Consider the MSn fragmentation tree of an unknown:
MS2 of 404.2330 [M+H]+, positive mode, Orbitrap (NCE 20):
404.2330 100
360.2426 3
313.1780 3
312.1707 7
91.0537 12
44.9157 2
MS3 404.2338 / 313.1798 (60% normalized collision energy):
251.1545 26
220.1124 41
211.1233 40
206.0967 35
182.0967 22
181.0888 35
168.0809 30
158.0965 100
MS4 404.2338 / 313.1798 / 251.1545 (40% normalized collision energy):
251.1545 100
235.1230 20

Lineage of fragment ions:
C25H30N3O2+, minus C7H7 gives C18H23N3O2+, minus CH4NO2 gives C17H19N2+
State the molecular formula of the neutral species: C25H29N3O2. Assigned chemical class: Indoloquinolines. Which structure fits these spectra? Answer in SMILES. CN1CC(CNC(=O)OCc2ccccc2)CC2c3cccc4c3c(cn4C)CC21. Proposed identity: metergoline.
